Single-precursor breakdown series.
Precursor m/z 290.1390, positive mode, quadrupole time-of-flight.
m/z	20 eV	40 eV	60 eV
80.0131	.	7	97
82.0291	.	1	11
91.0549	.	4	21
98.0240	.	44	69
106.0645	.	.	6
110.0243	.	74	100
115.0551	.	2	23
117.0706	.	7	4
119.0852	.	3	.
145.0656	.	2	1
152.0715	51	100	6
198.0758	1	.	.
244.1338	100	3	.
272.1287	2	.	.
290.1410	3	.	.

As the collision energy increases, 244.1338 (C15H18NO2+) gives way to 110.0243 (C5H4NO2+) as the dominant ion.
- Fragmented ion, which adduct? [M+H]+
- Which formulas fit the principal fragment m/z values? 244.1338 C15H18NO2+, 152.0715 C8H10NO2+, 115.0551 C9H7+, 110.0243 C5H4NO2+, 98.0240 C4H4NO2+, 91.0549 C7H7+, 82.0291 C4H4NO+, 80.0131 C4H2NO+
- State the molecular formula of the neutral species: C16H19NO4
- Candidate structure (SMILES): C(=O)(O)C(C(C)C)N1C(=O)C2C3C=CC(C4CC34)C2C1=O
